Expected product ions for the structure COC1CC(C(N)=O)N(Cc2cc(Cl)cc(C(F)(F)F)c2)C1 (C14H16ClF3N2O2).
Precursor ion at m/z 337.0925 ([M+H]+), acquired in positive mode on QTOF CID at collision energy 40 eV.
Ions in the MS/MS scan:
intense (over 30%) at m/z 193.0033 [C8H5ClF3+]	260.0454 [C12H10ClF3N+].
moderate (5 to 30%) at m/z 292.0721 [C13H14ClF3NO+].
CCS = 173.1
